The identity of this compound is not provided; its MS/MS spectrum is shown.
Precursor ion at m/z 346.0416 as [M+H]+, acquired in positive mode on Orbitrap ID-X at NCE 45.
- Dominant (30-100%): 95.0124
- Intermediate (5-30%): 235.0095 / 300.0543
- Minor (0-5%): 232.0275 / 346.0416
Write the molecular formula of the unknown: C16H12ClN3O2S. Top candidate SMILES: O=C(Nc1c2c(nn1-c1cccc(Cl)c1)CSC2)c1ccco1.
